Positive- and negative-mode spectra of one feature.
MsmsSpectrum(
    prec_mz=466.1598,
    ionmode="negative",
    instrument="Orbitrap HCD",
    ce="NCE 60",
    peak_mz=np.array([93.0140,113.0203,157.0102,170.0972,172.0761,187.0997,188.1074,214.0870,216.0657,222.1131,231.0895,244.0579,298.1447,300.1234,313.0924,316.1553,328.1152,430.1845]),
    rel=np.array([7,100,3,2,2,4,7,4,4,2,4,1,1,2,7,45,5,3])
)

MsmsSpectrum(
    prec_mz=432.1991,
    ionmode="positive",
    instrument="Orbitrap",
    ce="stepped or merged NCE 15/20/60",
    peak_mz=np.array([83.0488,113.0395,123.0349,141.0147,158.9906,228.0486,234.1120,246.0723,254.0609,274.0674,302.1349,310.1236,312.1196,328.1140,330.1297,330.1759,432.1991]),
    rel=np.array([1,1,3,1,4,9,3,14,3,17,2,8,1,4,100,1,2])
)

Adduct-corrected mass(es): 431.1904 from 466.1598 as [M+Cl]-, 431.1918 from 432.1991 as [M+H]+.
- Which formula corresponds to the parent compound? C24H27F2NO4
- Assign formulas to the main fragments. from the [M+H]+ precursor, 330.1297 C19H18F2NO2+; 328.1140 C19H16F2NO2+; 310.1236 C19H17FNO2+; 274.0674 C15H10F2NO2+; 246.0723 C14H10F2NO+
- Inferred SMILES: c1(F)cc(C2C(C(=O)OCC3CCCO3)=C(C)NC3=C2C(=O)CC(C)(C)C3)ccc1F
